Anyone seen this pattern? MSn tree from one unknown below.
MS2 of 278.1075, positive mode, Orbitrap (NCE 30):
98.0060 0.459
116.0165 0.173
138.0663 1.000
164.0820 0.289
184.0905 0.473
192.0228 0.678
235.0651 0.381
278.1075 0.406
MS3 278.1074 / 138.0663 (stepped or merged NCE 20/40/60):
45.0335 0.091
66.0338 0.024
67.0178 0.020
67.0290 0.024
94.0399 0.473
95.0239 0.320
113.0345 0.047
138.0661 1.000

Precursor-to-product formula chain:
C12H16N5OS+, minus C6H8N2S gives C6H8N3O+
adduct: [M+H]+
formula: C12H15N5OS
smiles: O=C(c1ccn[nH]1)N1CCN(Cc2cscn2)CC1
